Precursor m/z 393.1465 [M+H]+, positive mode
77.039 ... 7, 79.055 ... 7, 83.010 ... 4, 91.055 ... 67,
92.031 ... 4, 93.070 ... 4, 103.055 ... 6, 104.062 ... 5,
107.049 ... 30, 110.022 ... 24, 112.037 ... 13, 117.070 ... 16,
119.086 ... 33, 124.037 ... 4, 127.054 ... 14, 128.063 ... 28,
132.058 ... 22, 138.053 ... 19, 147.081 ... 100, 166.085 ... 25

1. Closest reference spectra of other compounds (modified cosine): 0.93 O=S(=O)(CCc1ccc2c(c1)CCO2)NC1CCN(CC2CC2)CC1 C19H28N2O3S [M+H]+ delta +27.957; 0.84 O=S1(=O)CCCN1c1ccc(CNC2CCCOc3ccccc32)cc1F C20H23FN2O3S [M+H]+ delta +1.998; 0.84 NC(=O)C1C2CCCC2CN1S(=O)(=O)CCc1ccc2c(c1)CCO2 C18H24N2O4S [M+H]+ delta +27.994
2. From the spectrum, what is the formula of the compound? C17H23F3N2O3S
3. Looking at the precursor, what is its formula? C17H24F3N2O3S+
4. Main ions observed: 147.081 C10H11O+; 119.086 C9H11+; 91.055 C7H7+
5. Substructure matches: tertiary amine, sulfonamide, benzene ring, piperidine, trifluoromethyl
6. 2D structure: O=S(=O)(CCc1ccc2c(c1)CCO2)NC1CCN(CC(F)(F)F)CC1
7. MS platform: Bruker timsTOF Pro 2
8. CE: 60 eV
9. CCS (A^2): 181.5
